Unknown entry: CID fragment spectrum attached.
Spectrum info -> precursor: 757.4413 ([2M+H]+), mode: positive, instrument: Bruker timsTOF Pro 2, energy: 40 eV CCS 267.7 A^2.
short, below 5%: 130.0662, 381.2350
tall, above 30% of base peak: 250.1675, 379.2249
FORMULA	C21H26N6O
SMILES	CNC(=O)c1nc(C)c(C)c(N2CCC(NCc3ccc4[nH]ccc4c3)C2)n1
